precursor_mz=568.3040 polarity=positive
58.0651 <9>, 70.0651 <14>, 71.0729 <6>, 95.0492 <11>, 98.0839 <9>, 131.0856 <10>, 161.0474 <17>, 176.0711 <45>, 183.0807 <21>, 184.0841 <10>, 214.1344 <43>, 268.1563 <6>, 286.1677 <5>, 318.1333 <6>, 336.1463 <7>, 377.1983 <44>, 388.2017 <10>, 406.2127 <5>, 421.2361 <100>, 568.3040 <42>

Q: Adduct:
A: [M+H]+
Q: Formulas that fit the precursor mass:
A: C32H37N7O3 (+1.6 ppm), C28H45N3O7S (-1.9 ppm), C19H48Cl2N9O4P (+4.1 ppm); 138 CHNOPSFCl formulas within 5 ppm
Q: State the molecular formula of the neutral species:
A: C32H37N7O3
Q: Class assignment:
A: Organoheterocyclic compounds > Diazinanes > Piperazines
Q: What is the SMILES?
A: COc1ccc(N(C(=O)Nc2c(C)cccc2C)c2cc(Nc3ccc(N4CCN(C)CC4)cc3)ncn2)c(OC)c1
Q: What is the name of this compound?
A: HG-9-91-01
Q: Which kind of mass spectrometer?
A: Orbitrap ID-X
Q: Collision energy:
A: stepped or merged NCE 20/45/60
